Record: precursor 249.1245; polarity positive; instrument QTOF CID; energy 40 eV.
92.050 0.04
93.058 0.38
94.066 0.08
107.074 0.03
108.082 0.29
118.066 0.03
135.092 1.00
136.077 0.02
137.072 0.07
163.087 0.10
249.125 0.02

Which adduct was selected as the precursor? [M+H]+. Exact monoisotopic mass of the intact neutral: 248.1161. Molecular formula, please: C13H16N2O3. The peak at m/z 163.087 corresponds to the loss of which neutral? C4H6O2. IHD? 7. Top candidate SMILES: Cc1cc(C(=O)NC2CC(CC(=O)O)C2)ccn1.
